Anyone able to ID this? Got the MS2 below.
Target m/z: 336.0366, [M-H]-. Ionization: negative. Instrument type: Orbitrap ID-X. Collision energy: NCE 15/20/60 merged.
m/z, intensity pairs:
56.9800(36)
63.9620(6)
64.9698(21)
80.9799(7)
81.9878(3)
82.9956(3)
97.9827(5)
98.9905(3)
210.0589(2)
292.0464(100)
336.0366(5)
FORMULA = C15H15NO4S2
GROUPS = carboxylic acid, sulfonamide, benzene ring, pyrrolidine, thiophene
SMILES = O=C(O)c1ccc(S(=O)(=O)N2CCCC2c2ccccc2)s1
